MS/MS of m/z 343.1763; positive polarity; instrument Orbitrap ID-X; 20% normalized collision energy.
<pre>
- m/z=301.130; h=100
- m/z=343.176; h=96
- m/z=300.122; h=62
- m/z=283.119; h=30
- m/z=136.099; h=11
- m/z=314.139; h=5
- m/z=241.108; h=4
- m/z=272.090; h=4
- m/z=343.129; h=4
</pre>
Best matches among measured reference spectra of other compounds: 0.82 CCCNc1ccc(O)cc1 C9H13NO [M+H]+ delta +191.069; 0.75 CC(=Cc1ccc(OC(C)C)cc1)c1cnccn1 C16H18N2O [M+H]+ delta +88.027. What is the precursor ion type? [M+H]+. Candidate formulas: C18H22N4O3 (-0.5 ppm), C12H28Cl2N6O (-3.3 ppm), C11H19FN10O2 (+4.0 ppm), C15H28F2O4S (+4.1 ppm); 24 CHNOPSFCl formulas within 5 ppm. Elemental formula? C18H22N4O3. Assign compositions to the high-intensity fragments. 314.139 C16H18N4O3+, 301.130 C15H17N4O3+, 300.122 C15H16N4O3+, 283.119 C15H15N4O2+, 136.099 C8H12N2+. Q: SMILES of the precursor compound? CCN(c1ccc(NC(=O)c2cnc(C(=O)OC)cn2)cc1)C(C)C.
